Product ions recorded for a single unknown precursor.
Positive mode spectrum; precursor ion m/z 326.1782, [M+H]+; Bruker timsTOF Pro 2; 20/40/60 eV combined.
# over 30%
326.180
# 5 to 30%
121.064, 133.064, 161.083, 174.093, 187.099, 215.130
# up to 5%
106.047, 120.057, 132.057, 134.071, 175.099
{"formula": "C18H20FN5", "smiles": "Cc1nc(N2CCC(Nc3ccccc3F)CC2)c2cc[nH]c2n1", "name": "N-(2-fluorophenyl)-1-{2-methyl-7H-pyrrolo[2,3-d]pyrimidin-4-yl}piperidin-4-amine"}
